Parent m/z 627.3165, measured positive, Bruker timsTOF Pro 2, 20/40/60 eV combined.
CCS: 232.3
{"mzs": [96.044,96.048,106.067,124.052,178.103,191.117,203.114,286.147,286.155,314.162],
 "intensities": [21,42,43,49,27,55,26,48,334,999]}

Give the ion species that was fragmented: [2M+H]+. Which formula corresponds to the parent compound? C16H19N5O2. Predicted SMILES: CN(C(=O)Cc1cnnn1C)C1CCN(c2ccccc2)C1=O.
